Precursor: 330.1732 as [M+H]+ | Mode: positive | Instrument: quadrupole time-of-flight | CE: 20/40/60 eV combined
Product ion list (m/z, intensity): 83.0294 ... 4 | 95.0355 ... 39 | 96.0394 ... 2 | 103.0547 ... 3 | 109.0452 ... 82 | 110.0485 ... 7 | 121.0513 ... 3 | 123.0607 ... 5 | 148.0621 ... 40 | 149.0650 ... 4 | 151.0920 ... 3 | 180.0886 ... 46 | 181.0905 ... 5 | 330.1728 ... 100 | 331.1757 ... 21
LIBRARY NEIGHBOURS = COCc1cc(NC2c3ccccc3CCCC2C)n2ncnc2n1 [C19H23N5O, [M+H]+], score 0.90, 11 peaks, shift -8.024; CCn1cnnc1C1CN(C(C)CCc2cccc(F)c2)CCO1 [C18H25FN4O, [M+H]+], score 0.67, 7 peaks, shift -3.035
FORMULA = C17H20FN5O
FRAGMENTS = 180.0886 C7H10N5O+; 151.0920 C10H12F+; 148.0621 C6H6N5+; 123.0607 C8H8F+; 109.0452 C7H6F+
GROUPS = methoxy, benzene ring, pyrimidine, aryl fluoride
SMILES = COCc1cc(NCC(C)(C)c2ccc(F)cc2)n2ncnc2n1
